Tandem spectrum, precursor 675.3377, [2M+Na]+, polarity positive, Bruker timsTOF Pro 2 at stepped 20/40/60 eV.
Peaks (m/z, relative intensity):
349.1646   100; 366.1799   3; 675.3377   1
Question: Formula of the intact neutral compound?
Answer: C18H22N4O2
